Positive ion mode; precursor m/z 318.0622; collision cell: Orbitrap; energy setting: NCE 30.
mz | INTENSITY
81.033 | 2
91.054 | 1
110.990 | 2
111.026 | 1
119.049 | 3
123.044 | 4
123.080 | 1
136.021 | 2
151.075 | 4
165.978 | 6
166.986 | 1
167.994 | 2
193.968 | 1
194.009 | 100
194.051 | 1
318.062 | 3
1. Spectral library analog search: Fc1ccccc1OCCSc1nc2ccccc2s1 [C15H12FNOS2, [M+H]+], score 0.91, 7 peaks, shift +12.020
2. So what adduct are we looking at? [M+H]+
3. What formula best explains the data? C16H15NO2S2
4. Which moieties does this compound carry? methoxy; thioether; benzene ring; thiazole
5. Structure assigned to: 2-{[2-(4-methoxyphenoxy)ethyl]sulfanyl}-1,3-benzothiazole
6. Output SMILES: COc1ccc(OCCSc2nc3ccccc3s2)cc1
